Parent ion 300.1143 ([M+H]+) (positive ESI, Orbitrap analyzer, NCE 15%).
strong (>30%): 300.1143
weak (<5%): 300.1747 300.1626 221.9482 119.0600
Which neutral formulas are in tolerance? C10H22ClN3O3S (-0.1 ppm), C16H14FN3O2 (+0.1 ppm), C8H18FN5O4S (+2.2 ppm); 16 CHNOPSFCl formulas within 5 ppm. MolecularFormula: C16H14FN3O2. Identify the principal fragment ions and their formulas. 119.0600 C7H7N2+. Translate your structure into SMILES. O=C(c1ccnc(C2CC2)n1)N1CCOc2cccc(F)c21.
